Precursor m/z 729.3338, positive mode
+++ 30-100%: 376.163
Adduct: [2M+Na]+
Formula: C18H22F3N3O
Instrument: Bruker timsTOF Pro 2
Collision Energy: 20/40/60 eV combined
Ccs: 262.0
